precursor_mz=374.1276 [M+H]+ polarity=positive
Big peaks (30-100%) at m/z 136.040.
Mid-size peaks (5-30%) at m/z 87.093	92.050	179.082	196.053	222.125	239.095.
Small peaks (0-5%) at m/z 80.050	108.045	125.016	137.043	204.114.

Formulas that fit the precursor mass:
C19H20ClN3O3 (+2.7 ppm), C17H16F5N3O (-2.8 ppm), C14H26ClFNO5P (-4.8 ppm); 103 CHNOPSFCl formulas within 10 ppm
Give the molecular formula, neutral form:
C19H20ClN3O3
Assign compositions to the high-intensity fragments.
239.095 C12H16ClN2O+; 222.125 C11H16N3O2+; 196.053 C10H11ClNO+; 179.082 C9H11N2O2+; 136.040 C7H6NO2+; 125.016 C7H6Cl+; 92.050 C6H6N+; 87.093 C4H11N2+
Sum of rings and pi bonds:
11
What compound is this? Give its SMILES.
Cc1cc(=O)c(C(=O)N2CCN(C(=O)Cc3cccc(Cl)c3)CC2)c[nH]1
Instrument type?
Bruker timsTOF Pro 2
Which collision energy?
40 eV
Collision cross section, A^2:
174.5
